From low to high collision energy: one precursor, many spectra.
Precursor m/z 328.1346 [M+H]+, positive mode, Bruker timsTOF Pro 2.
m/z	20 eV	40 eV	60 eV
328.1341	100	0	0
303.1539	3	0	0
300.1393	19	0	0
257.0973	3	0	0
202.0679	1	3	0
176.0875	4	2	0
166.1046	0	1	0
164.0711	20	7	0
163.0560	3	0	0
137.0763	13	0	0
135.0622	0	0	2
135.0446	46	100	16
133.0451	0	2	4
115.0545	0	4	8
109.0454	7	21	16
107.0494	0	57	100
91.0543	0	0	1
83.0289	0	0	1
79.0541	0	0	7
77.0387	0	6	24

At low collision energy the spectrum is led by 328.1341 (C19H19FNO3+); at high energy, 107.0494 (C7H7O+) takes over.
Main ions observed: 300.1393 C18H19FNO2+; 164.0711 C9H10NO2+; 137.0763 C9H10F+; 135.0446 C8H7O2+; 109.0454 C7H6F+; 107.0494 C7H7O+; 77.0387 C6H5+. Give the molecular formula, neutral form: C19H18FNO3. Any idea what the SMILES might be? CN(Cc1ccc(C(=O)O)cc1)C(=O)C1(c2ccccc2F)CC1.
